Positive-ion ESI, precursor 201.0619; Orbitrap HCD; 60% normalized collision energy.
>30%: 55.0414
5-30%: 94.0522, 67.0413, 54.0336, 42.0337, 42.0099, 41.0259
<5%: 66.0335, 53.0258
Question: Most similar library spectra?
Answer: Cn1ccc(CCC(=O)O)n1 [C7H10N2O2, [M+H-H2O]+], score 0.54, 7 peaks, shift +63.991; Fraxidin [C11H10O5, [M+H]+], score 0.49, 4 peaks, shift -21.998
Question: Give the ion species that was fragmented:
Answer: [M+H]+
Question: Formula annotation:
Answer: C6H8N4O4
Question: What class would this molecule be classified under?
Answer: Azoles / Imidazoles
Question: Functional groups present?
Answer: nitro, carbamate, imidazole
Question: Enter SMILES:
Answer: Cn1c([N+](=O)[O-])cnc1COC(N)=O
Question: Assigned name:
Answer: ronidazole
